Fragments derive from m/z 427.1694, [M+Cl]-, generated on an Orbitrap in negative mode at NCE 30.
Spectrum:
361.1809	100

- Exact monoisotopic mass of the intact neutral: 392.1999
- Formula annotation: C22H29FO5
- Count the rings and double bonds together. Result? 8
- Proposed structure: CC1CC2C3CCC4=CC(=O)C=CC4(C)C3(F)C(O)CC2(C)C1(O)C(=O)CO
